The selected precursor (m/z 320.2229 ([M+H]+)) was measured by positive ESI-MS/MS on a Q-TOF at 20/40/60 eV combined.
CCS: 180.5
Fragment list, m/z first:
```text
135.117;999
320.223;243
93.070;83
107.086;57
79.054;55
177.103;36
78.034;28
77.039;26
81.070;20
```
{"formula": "C19H29NO3", "smiles": "CCOC(=O)C1CCN(C(=O)C23CC4CC(CC(C4)C2)C3)CC1"}
